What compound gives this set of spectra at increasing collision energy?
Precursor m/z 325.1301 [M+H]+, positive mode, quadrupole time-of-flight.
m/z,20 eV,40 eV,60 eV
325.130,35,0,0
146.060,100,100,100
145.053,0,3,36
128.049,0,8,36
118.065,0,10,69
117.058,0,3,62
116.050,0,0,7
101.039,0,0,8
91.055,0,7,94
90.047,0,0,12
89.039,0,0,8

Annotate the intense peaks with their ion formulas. 146.060 C9H8NO+, 128.049 C9H6N+, 118.065 C8H8N+, 117.058 C8H7N+, 91.055 C7H7+, 90.047 C7H6+
Which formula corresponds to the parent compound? C17H16N4O3
Proposed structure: O=C(NCc1ccc2c(c1)CNC2=O)c1cc(=O)[nH]c(C2CC2)n1
